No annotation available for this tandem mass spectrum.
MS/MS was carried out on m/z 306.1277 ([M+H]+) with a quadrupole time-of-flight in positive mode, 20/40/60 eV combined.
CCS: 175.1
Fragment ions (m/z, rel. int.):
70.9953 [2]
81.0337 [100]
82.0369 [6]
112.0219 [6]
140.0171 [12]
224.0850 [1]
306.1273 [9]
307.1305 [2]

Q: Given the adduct [M+H]+, what is the neutral mass? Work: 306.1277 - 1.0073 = 305.1204 Da.
Accurate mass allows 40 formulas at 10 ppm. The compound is C15H19N3O2S (+2.1 ppm, 8 rings plus double bonds).
Identify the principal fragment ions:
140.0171 C6H6NOS+, loss of C9H14N2O
112.0219 C5H6NS+, loss of C10H14N2O2
81.0337 C5H5O+, loss of C10H15N3OS
Annotated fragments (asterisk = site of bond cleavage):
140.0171 *C(=O)c1sc(C)nc1C
112.0219 *c1sc(C)nc1C
81.0337 *Cc1ccco1
The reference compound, C1CN(Cc2ccco2)CCN1C(=O)c1sc(C)nc1C, has the formula C15H19N3O2S.
